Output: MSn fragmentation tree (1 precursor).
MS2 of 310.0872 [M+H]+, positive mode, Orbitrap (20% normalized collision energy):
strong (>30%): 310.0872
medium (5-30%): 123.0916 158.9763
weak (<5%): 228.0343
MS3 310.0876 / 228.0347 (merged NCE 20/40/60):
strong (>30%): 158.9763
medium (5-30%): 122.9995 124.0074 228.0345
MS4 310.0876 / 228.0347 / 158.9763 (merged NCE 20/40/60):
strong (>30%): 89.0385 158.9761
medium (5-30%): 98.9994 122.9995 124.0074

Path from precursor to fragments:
C15H18Cl2N3+, minus C4H6N2 gives C11H12Cl2N+, minus C4H7N gives C7H5Cl2+
Q: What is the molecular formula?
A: C15H17Cl2N3
Q: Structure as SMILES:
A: Cc1nccn1CC1CN(Cc2ccc(Cl)cc2Cl)C1
